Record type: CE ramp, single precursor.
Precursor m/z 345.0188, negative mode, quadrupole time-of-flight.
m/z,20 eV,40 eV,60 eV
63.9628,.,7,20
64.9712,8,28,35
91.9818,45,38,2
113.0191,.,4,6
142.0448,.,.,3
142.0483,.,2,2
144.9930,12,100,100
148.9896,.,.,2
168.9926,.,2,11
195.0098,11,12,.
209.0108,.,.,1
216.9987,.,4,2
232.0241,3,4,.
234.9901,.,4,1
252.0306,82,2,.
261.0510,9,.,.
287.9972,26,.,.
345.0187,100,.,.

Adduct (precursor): [M-H]-. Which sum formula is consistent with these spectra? C13H12F2N2O3S2. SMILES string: CNS(=O)(=O)c1csc(C(=O)N(C)c2ccc(F)c(F)c2)c1.
